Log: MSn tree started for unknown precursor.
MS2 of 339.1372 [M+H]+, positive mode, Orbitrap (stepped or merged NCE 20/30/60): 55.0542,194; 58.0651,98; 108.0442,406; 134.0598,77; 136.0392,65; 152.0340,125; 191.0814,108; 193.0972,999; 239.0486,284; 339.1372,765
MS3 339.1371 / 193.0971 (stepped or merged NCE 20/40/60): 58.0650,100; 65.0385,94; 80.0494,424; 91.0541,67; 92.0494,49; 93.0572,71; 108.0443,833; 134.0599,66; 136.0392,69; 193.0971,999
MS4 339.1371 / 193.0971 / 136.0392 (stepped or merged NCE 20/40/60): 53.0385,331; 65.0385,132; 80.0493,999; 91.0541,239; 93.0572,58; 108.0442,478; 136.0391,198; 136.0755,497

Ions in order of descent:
C16H23N2O4S+, minus C6H10O2S gives C10H13N2O2+, minus C3H7N gives C7H6NO2+
Q: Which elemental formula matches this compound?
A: C16H22N2O4S
Q: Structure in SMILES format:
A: c12cc(NS(=O)(=O)C3CCCCC3)ccc1OCCN(C)C2=O
